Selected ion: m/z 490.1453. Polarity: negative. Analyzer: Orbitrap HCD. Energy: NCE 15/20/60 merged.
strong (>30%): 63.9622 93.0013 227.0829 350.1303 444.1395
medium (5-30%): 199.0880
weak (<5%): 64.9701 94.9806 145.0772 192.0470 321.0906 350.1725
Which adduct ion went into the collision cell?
[M+HCOO]-
Mass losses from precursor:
CH2O2 (formic acid from the adduct) to 444.1395
Composition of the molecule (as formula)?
C22H24FN3O4S
Predicted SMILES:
N1(S(=O)(=O)CC)CCCc2cc(NC(=O)C3CC(=O)N(c4ccc(F)cc4)C3)ccc21
